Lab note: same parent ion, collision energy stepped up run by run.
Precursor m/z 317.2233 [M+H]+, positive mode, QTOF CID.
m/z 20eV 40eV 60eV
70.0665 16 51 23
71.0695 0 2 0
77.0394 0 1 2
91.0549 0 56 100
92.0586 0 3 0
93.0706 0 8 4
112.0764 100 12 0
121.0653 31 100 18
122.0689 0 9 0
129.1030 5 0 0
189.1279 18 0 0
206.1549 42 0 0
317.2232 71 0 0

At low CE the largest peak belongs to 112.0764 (C6H10NO+); by high CE, 91.0549 (C7H7+) is largest.
Which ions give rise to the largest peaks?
206.1549 C13H20NO+, 189.1279 C13H17O+, 121.0653 C8H9O+, 112.0764 C6H10NO+, 91.0549 C7H7+, 70.0665 C4H8N+
Best-fit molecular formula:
C19H28N2O2
SMILES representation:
N(CC1(c2ccccc2OC)CCCC1)C1CCCNC(=O)C1
Known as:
4-({[1-(2-methoxyphenyl)cyclopentyl]methyl}amino)azepan-2-one
